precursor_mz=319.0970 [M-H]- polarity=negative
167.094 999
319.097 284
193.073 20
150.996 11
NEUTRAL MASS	320.1040
FORMULA	C15H17ClN4O2
FRAGMENTS	167.094 C7H11N4O-
GROUPS	amide, benzene ring, aryl chloride
SMILES	O=C(Cc1ccc(Cl)cc1)NCc1nnc(C2CCCO2)[nH]1
INSTRUMENT	Bruker timsTOF Pro 2
COLLISION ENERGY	20 eV
CCS	184.1
